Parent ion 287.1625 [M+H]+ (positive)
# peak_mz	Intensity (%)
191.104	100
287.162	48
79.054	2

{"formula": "C14H18N6O", "class": "Cyclopentyl nucleosides", "smiles": "Nc1nc(NC2CC2)c2ncn(C3C=CC(CO)C3)c2n1", "name": "abacavir", "instrument": "Orbitrap ID-X", "collision_energy": "NCE 20%"}
